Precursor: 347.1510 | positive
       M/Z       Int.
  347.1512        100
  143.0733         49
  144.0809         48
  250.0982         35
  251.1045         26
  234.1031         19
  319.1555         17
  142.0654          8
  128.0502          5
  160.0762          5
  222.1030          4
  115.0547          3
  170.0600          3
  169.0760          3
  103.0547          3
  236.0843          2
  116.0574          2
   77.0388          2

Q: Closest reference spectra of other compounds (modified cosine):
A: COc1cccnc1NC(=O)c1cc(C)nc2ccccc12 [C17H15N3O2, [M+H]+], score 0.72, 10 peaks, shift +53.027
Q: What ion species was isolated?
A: [M+H]+
Q: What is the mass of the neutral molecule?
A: 346.1430
Q: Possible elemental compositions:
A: C20H18N4O2 (+2.2 ppm), C19H23ClN2O2 (-3.1 ppm), C11H24ClFN4O5 (+5.2 ppm), C15H24FN2O4P (-5.9 ppm), C15H18F4N4O (+5.9 ppm); 73 CHNOPSFCl formulas within 10 ppm
Q: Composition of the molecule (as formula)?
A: C20H18N4O2
Q: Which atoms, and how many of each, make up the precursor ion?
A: C20H19N4O2+
Q: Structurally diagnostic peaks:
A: 77.0388 = phenyl
Q: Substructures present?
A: amide, nitrile, benzene ring, pyridine
Q: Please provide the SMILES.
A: N#CCCCOc1cccnc1NC(=O)c1cc(C)nc2ccccc12
Q: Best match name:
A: N-[3-(3-cyanopropoxy)pyridin-2-yl]-2-methylquinoline-4-carboxamide
Q: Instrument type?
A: Bruker timsTOF Pro 2
Q: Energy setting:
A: 20/40/60 eV combined
Q: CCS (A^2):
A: 179.7
